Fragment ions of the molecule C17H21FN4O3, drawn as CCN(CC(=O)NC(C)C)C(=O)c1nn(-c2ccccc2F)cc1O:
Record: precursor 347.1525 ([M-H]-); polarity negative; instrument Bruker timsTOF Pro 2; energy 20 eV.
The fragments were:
95.030;4 145.041;6 150.037;16 177.047;3 242.093;11 262.100;79 347.152;100
